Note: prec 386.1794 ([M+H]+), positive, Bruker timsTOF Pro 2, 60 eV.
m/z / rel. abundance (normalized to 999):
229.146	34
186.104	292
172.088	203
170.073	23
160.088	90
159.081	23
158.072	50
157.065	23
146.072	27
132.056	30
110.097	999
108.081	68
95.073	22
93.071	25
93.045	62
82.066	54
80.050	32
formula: C20H21F2N5O
precursor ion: C20H22F2N5O+
groups: amide, tertiary amine, benzene ring, pyridine, piperidine, aryl fluoride
smiles: c1c(F)ccc(NC(=O)C(C)N2CCC(c3nnc4ccccn34)CC2)c1F
name: N-(2,4-difluorophenyl)-2-(4-{[1,2,4]triazolo[4,3-a]pyridin-3-yl}piperidin-1-yl)propanamide
